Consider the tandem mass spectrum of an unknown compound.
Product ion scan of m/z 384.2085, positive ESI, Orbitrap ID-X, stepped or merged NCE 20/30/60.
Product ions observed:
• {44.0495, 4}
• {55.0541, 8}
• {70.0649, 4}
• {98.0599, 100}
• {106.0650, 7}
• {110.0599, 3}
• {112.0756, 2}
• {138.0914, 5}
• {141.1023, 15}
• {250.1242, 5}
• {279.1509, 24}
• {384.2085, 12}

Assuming [M+H]+, subtracting the adduct gives 384.2085 - 1.0073 = 383.2012 Da for the neutral.
For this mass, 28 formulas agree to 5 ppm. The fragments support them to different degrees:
C13H28F2N7O2P +0.5 ppm, 100%
C22H26FN3O2 +0.8 ppm, 100%
C12H24F3N9O2 +1.9 ppm, 100%
C19H27F2N3O3 -2.2 ppm, 100%
The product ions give C22H26FN3O2 and C12H24F3N9O2 the same support; formula: C22H26FN3O2 (+0.8 ppm, RDBE 11).
Identify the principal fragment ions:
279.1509 C15H20FN2O2+, loss of C7H7N
250.1242 C14H17FNO2+, loss of C8H10N2
141.1023 C7H13N2O+, loss of C15H14FNO
138.0914 C8H12NO+, loss of C14H15FN2O
106.0650 C7H8N+, loss of C15H19FN2O2
98.0599 C5H8NO+, loss of C17H19FN2O
55.0541 C4H7+, loss of C18H20FN3O2
Best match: Spiramide (C22H26FN3O2), SMILES O=C1NCN(c2ccccc2)C12CCN(CCCOc1ccc(F)cc1)CC2
Q: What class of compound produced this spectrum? Organoheterocyclic compounds > Azaspirodecane derivatives
